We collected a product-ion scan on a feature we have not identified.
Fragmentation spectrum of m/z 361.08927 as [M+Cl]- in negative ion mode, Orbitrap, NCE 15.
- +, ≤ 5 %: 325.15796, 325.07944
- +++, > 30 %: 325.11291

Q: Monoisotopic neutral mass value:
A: 326.1201
Q: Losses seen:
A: ClH (hydrogen chloride) to 325.11291
Q: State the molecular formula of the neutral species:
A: C17H18N4OS
Q: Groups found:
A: amide; aniline nitrogen; benzene ring; thiophene; pyrazole
Q: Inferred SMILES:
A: Cc1sc(-c2ccn[nH]2)cc1NC(=O)c1cccc(N(C)C)c1
Q: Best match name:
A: 3-(DIMETHYLAMINO)-N-[2-METHYL-5-(1H-PYRAZOL-5-YL)THIOPHEN-3-YL]BENZAMIDE
